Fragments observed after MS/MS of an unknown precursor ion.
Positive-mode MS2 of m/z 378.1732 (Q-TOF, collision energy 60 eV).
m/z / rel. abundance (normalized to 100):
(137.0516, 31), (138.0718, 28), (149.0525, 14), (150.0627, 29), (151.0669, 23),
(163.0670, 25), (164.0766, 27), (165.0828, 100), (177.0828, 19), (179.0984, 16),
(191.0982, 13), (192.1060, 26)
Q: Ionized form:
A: [M+H]+
Q: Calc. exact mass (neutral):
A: 377.1652
Q: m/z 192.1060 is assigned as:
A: C11H13FN2+
Q: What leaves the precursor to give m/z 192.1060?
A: C10H8N3O
Q: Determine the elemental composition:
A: C21H20FN5O
Q: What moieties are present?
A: aniline nitrogen, nitrile, benzene ring, aryl fluoride
Q: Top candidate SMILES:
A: n1nc(-c2ccc(C#N)cc2)oc1CN1CCN(CCC)c2ccc(F)cc21
